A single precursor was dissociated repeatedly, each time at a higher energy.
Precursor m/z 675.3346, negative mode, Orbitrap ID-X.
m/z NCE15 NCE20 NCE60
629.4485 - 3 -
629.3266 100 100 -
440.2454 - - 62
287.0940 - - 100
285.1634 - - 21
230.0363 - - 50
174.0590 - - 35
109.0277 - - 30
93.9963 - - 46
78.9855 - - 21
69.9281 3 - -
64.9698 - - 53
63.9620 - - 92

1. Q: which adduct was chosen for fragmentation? [M+HCOO]-
2. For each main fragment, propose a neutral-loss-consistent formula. 629.3266 C32H46FN6O4S-; 285.1634 C14H25N2O2S-; 174.0590 C7H12NO2S-; 93.9963 CH4NO2S-; 78.9855 CH3O2S-; 64.9698 HO2S-; 63.9620 O2S-
3. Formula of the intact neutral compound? C32H47FN6O4S
4. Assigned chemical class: Organic oxygen compounds > Organooxygen compounds > Ethers
5. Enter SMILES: c1(N2CC3(CCN(CC4CCC(NS(C)(=O)=O)CC4)CC3)C2)ncncc1Oc1ccc(F)cc1C(=O)N(C(C)C)C(C)C
